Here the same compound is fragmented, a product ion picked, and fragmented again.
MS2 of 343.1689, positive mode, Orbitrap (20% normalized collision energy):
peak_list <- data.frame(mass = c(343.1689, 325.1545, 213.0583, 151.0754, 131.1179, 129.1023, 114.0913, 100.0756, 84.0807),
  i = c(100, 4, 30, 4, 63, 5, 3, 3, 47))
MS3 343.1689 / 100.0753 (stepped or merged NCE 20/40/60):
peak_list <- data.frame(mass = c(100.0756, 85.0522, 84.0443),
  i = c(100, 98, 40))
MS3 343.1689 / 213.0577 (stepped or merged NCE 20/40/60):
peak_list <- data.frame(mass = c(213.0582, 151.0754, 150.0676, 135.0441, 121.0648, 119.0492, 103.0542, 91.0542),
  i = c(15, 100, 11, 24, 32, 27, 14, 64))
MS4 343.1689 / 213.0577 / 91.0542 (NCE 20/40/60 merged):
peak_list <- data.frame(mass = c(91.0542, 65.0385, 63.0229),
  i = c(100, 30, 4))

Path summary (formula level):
C16H27N2O4S+, minus C11H17NO3S gives C5H10NO+
C16H27N2O4S+, minus C6H14N2O gives C10H13O3S+, minus C3H6O3S gives C7H7+
Question: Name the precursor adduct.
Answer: [M+H]+
Question: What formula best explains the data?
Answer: C16H26N2O4S
Question: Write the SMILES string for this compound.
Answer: c1(C(C)NCC2(O)CCN(C)C2)ccc(S(C)(=O)=O)c(OC)c1
